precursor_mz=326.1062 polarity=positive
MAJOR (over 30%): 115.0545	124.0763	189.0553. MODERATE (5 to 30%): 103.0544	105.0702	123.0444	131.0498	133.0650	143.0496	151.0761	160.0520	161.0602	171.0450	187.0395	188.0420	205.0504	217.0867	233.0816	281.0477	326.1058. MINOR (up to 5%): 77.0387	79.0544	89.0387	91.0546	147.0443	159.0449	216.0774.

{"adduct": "[M+H]+", "formula": "C15H19NO5S", "fragments": "217.0867 C13H13O3+; 189.0553 C11H9O3+; 161.0602 C10H9O2+; 143.0496 C10H7O+; 131.0498 C9H7O+", "smiles": "c1cc(COc2ccccc2OCC)oc1S(=O)(=O)N(C)C", "instrument": "Bruker timsTOF Pro 2", "collision_energy": "stepped 20/40/60 eV", "ccs": "170.3"}
